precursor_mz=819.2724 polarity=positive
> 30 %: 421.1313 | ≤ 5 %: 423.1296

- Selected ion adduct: [2M+Na]+
- Write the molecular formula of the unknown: C20H22N4O3S
- Which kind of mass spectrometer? Bruker timsTOF Pro 2
- Which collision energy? 40 eV
- CCS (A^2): 262.6
